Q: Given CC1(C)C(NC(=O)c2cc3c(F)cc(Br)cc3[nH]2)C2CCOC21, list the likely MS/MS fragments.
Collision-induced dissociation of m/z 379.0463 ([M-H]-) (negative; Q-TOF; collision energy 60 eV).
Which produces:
mz | 211.951 | 210.944 | 132.026 | 78.919
Abundance | 33 | 3 | 8 | 100
assignment | C8H4BrFN- | C8H3BrFN- | C8H3FN- | Br-
CCS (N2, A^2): 184.0
